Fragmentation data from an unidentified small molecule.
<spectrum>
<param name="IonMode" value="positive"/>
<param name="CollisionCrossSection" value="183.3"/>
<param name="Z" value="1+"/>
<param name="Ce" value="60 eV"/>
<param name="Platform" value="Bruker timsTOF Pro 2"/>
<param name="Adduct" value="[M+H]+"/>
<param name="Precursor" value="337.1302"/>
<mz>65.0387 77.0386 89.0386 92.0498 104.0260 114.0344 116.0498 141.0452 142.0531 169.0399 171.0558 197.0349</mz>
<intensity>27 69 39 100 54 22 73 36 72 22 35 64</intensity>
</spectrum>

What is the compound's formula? C18H16N4O3
Any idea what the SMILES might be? COC(=O)c1cc(C(=O)Nc2cccc(C)n2)n(-c2ccccc2)n1
